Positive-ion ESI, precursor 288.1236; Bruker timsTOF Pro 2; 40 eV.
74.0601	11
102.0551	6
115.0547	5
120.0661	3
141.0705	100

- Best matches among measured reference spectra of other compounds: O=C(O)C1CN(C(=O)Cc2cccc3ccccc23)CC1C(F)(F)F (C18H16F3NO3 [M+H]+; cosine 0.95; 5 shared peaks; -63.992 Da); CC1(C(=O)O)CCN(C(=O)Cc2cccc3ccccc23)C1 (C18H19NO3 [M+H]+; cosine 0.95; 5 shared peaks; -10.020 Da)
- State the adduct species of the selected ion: [M+H]+
- What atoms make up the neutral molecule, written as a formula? C16H17NO4
- Formula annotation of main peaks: 141.0705 C11H9+, 120.0661 C4H10NO3+, 102.0551 C4H8NO2+, 74.0601 C3H8NO+
- how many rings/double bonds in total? 9
- Enter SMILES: CC(O)C(NC(=O)Cc1cccc2ccccc12)C(=O)O
